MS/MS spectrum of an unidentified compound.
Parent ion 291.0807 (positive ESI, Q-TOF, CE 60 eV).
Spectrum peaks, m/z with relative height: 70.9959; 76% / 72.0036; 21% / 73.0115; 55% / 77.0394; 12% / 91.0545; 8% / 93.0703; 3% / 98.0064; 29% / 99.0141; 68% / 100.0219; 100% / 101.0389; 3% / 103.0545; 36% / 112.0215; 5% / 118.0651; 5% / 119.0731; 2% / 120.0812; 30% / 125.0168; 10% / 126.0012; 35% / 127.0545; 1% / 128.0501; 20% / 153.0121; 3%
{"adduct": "[M+H]+", "precursor_ion": "C14H15N2O3S+", "fragments": "103.0545 C8H7+; 100.0219 C4H6NS+; 99.0141 C4H5NS+", "diagnostic_ions": "120.0812 = phenylalanine immonium, 91.0545 = benzyl/tropylium, 77.0394 = phenyl", "formula": "C14H14N2O3S", "smiles": "c1(C(=O)NC(Cc2ccccc2)C(=O)O)scnc1C", "name": "(2S)-2-[(4-methyl-1,3-thiazol-5-yl)formamido]-3-phenylpropanoic acid"}
